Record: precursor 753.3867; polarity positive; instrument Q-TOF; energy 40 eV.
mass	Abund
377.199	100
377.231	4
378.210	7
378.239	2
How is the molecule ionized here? [2M+H]+. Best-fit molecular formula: C22H24N4O2. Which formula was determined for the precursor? C44H49N8O4+. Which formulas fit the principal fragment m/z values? 377.199 C22H25N4O2+.
